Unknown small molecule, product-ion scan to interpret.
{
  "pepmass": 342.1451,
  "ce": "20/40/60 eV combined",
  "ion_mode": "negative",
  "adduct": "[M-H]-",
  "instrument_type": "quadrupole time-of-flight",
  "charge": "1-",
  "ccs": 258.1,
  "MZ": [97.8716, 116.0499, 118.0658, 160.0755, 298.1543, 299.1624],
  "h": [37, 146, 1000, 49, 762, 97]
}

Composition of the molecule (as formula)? C18H21N3O4
Give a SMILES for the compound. CCCc1noc(CCCC(=O)N2CC(C(=O)O)c3ccccc32)n1
